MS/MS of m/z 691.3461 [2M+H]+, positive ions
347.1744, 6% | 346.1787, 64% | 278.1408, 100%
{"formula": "C19H19N7", "precursor_ion": "C38H39N14+", "groups": "benzene ring; imidazole; pyrimidine", "smiles": "c1ccc(Cn2ccnc2)c(CNc2ncnc3c2ncn3C2CC2)c1", "instrument": "Bruker timsTOF Pro 2", "collision_energy": "40 eV", "ccs": "250.7"}
